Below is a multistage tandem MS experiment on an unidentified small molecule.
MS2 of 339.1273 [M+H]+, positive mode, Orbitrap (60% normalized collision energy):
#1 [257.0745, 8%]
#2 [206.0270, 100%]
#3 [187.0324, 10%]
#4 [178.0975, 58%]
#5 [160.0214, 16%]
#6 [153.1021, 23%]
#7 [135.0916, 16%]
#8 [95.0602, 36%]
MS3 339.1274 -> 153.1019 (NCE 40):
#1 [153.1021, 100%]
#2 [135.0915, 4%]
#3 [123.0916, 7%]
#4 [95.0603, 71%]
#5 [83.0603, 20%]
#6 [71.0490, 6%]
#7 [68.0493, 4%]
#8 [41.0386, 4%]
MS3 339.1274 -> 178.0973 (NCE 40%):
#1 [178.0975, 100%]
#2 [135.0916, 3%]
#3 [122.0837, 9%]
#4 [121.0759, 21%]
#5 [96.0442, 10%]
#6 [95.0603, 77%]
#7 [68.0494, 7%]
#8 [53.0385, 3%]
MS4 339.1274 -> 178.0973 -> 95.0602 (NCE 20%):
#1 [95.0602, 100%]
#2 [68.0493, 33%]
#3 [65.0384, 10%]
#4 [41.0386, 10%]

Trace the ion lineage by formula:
C18H19N4OS+ -(C9H7NS)-> C9H12N3O+ -(C4H5NO)-> C5H7N2+
- Assigned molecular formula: C18H18N4OS
- Structural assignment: Cc1cnn(CC2CN(C(=O)c3csc(-c4ccccc4)n3)C2)c1
